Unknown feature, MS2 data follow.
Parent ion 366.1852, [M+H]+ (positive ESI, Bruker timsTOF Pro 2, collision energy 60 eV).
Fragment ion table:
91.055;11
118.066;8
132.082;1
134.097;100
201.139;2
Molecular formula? C18H27N3O3S. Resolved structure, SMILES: O=S1(=O)CCCN1C1CCCN(C(=O)C(c2ccccc2)N(C)C)C1. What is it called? 2-{1-[2-(dimethylamino)-2-phenylacetyl]piperidin-3-yl}-1lambda6,2-thiazolidine-1,1-dione.
